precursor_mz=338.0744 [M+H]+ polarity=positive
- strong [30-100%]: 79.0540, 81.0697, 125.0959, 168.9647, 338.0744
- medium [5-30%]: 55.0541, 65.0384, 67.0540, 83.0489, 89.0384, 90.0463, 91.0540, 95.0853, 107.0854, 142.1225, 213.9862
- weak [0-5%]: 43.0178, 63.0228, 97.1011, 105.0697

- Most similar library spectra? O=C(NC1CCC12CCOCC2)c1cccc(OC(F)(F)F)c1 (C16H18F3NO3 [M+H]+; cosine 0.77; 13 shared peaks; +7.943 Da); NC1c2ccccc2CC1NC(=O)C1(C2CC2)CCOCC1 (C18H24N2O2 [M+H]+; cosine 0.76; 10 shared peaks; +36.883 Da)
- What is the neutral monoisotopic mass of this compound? 337.0677
- Based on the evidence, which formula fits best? C16H20BrNO2
- Product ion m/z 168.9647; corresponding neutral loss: C9H15NO2
- Structural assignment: C1(NC(=O)Cc2ccc(Br)cc2)CCC12CCOCC2
- Which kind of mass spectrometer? Orbitrap ID-X, MSn scans merged into one pseudo-MS2
- Which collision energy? NCE 20/30/40/60 merged
